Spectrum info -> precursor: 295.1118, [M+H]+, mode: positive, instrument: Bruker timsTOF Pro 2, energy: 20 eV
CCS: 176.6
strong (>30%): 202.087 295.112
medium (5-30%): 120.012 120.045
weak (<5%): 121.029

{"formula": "C14H18N2O3S", "smiles": "CC1CC1C(=O)Nc1ccc(C(=O)N=S(C)(C)=O)cc1"}
